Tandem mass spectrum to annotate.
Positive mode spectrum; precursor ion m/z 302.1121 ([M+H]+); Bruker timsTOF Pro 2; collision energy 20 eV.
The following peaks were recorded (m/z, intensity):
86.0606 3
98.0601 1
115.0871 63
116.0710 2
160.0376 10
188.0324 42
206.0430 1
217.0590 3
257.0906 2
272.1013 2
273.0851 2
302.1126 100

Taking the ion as [M+H]+, the neutral mass is 302.1121 - 1.0073 = 301.1048 Da.
formula_candidates=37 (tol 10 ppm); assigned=C13H14F3N3O2; error=+3.4 ppm; rdbe=7
Identify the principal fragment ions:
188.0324 C8H5F3NO+, loss of C5H10N2O
160.0376 C7H5F3N+, loss of C6H10N2O2
115.0871 C5H11N2O+, loss of C8H4F3NO
Answer: 3-methyl-1-{2-[6-(trifluoromethyl)pyridin-2-yl]acetyl}azetidine-3-carboxamide; C13H14F3N3O2; CC1(C(N)=O)CN(C(=O)Cc2cccc(C(F)(F)F)n2)C1
